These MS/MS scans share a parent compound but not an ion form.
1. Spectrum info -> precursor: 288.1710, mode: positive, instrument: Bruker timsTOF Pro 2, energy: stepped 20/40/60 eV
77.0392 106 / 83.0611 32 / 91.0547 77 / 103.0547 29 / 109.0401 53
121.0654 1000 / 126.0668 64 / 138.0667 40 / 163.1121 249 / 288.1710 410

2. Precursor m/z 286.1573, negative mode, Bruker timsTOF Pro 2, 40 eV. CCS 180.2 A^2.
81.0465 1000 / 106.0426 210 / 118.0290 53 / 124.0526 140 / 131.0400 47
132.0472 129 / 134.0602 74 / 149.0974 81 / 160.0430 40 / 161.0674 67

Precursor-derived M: 287.1637 from 288.1710 as [M+H]+; 287.1646 from 286.1573 as [M-H]-.
- What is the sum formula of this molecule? C16H21N3O2
- What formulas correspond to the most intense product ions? from the [M+H]+ precursor, 163.1121 C11H15O+, 126.0668 C5H8N3O+, 121.0654 C8H9O+, 91.0547 C7H7+, 77.0392 C6H5+
- Identify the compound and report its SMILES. CCCOc1ccc(CNC(=O)c2ccnn2C)c(C)c1
